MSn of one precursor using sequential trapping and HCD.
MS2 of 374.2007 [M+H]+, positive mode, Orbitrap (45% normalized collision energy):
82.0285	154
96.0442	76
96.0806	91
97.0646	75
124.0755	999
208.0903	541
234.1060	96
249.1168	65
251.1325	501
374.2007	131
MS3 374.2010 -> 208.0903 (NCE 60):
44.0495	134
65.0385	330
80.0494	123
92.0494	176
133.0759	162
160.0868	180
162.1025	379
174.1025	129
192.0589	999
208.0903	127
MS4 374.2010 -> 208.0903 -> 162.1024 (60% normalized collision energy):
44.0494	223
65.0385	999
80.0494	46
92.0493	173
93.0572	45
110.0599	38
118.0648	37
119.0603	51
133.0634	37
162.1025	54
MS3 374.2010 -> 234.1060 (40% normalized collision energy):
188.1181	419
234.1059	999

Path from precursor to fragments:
C19H28N5OS+ -(C9H14N2O)-> C10H14N3S+ -(CH2S)-> C9H12N3+
C19H28N5OS+ -(C7H12N2O)-> C12H16N3S+
formula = C19H27N5OS
smiles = CSc1nc(C2CC2)cc(N2CCN(Cc3ncoc3C(C)C)CC2)n1
